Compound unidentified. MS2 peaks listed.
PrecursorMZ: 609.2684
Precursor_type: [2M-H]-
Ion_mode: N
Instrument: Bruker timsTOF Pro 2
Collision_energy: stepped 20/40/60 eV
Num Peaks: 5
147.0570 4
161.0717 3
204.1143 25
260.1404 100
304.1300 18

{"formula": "C15H19N3O4", "groups": "carboxylic acid; amide; aniline nitrogen; benzene ring; piperazine", "smiles": "C1CN(C(=O)C(C)C(=O)O)CCN1c1ccc(C(N)=O)cc1"}
